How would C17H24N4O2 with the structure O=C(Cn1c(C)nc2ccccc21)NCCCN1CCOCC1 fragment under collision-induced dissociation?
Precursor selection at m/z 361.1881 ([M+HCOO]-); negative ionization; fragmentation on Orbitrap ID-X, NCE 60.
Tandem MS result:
162.043 ... 4
145.076 ... 56 C9H9N2-
143.061 ... 3 C9H7N2-
131.061 ... 2 C8H7N2-
130.053 ... 40 C8H6N2-
44.998 ... 100
